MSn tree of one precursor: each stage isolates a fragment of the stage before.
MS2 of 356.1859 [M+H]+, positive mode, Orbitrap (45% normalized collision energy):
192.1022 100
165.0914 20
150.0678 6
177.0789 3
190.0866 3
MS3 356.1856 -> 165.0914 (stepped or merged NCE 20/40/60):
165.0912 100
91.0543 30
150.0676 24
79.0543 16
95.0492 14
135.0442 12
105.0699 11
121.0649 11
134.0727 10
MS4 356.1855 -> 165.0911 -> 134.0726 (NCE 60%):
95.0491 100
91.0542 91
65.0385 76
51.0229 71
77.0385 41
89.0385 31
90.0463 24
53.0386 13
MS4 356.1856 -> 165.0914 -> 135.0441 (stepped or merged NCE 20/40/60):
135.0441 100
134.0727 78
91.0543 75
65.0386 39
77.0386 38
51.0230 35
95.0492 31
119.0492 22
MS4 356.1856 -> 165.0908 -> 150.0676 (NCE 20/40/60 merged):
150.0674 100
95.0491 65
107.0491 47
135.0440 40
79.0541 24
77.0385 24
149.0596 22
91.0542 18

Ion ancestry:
C21H26NO4+ -(C11H13NO2)-> C10H13O2+ -(CH3O)-> C9H10O+
C21H26NO4+ -(C11H13NO2)-> C10H13O2+ -(C2H6)-> C8H7O2+
C21H26NO4+ -(C11H13NO2)-> C10H13O2+ -(CH3)-> C9H10O2+
1. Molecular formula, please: C21H25NO4
2. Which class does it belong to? Alkaloids and derivatives > Protoberberine alkaloids and derivatives
3. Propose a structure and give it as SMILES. COc1cc2c(cc1OC)C1Cc3ccc(OC)c(OC)c3CN1CC2
4. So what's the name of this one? Rotundine
